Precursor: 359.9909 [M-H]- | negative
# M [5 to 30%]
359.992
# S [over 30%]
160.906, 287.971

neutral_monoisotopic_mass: 360.9983. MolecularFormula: C13H16BrNO4S. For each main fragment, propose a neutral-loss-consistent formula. 287.971 C10H11BrNO2S-; 160.906 C4H2BrS-. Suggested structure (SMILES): OC(=O)CCN(CC1CCCO1)C(=O)c1cc(Br)cs1. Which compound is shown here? 3-[1-(4-bromothiophen-2-yl)-N-[(oxolan-2-yl)methyl]formamido]propanoic acid. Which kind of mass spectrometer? Bruker timsTOF Pro 2. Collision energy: 20 eV. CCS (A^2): 176.4.
